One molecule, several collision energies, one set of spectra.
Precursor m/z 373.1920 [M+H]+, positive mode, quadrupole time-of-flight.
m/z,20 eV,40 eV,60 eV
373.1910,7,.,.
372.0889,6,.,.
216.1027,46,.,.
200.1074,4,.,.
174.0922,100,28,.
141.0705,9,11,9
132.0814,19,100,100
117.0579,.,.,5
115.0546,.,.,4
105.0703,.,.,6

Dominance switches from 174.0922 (C11H12NO+) to 132.0814 (C9H10N+) across the collision energy range.
Assign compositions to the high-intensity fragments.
216.1027 C13H14NO2+, 174.0922 C11H12NO+, 141.0705 C11H9+, 132.0814 C9H10N+
Which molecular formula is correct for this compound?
C24H24N2O2
Connectivity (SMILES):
C(=O)(CC1c2ccccc2CCN1C(C)=O)NCc1ccc2ccccc2c1
